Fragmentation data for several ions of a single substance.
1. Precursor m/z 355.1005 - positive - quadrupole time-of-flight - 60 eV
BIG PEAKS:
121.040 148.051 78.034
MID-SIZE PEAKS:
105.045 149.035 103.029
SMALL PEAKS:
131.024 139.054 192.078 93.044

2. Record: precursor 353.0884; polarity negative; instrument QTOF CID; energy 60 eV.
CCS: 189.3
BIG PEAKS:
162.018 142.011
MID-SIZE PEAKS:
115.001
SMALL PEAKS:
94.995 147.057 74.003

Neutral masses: 354.0932 from 355.1005 as [M+H]+, 354.0957 from 353.0884 as [M-H]-.
Question: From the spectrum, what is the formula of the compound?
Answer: C15H13F3N4O3
Question: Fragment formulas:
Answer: from the [M+H]+ precursor, 149.035 C7H5N2O2+; 131.024 C7H3N2O+; 121.040 C6H5N2O+; 105.045 C6H5N2+; 103.029 C6H3N2+
Question: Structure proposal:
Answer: NC(=O)c1ccc(C(=O)NCCOc2ccc(C(F)(F)F)cn2)nc1
